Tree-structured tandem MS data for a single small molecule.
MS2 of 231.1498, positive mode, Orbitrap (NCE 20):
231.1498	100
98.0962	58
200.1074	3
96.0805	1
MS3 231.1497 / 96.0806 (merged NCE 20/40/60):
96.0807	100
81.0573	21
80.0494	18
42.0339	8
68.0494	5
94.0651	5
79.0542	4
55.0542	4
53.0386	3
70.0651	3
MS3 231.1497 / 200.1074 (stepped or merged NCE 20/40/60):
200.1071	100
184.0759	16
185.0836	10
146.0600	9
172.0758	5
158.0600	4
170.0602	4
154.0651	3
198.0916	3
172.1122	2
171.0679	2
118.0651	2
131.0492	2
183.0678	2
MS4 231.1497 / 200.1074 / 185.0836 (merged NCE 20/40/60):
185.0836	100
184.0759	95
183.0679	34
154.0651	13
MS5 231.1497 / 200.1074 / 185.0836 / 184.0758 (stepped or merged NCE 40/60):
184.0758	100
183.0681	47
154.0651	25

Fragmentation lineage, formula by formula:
C14H19N2O+, minus C8H9NO gives C6H10N+
C14H19N2O+, minus CH5N gives C13H14NO+, minus CH3 gives C12H11NO+, minus H gives C12H10NO+
1. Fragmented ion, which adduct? [M+H]+
2. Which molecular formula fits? C14H18N2O
3. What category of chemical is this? Organoheterocyclic compounds > Indoles and derivatives > Hydroxyindoles
4. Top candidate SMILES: CN1CCC(c2c[nH]c3ccc(O)cc23)CC1
